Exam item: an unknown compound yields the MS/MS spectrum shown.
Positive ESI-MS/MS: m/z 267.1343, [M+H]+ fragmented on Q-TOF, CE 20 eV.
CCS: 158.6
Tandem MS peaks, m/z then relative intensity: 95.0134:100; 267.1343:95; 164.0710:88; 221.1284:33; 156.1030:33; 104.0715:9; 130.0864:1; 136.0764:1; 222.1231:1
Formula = C13H18N2O4
Name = 2-{ethyl[3-(furan-3-amido)cyclobutyl]amino}acetic acid
Smiles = CCN(CC(=O)O)C1CC(NC(=O)c2ccoc2)C1
